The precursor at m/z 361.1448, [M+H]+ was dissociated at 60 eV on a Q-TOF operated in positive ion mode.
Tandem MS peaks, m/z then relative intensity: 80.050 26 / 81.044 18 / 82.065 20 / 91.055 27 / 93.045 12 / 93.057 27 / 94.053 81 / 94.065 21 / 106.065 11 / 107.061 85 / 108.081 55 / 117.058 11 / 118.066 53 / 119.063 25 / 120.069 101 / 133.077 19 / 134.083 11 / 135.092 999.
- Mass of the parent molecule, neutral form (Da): 360.1368
- What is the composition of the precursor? C16H21N6O2S+
- Product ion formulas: 135.092 C8H11N2+, 120.069 C7H8N2+, 107.061 C6H7N2+
- Annotate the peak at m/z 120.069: C7H8N2+
- Name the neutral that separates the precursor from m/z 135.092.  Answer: C8H10N4O2S
- Which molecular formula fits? C16H20N6O2S
- What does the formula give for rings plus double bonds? 10
- Detected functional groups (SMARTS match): sulfonamide, pyridine, imidazole, pyrazole
- Name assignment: N-({5H,6H,7H,8H-imidazo[1,2-a]pyridin-2-yl}methyl)-1,3-dimethyl-1H-pyrazolo[3,4-b]pyridine-5-sulfonamide
- Which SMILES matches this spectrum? Cc1nn(C)c2ncc(S(=O)(=O)NCc3cn4c(n3)CCCC4)cc12
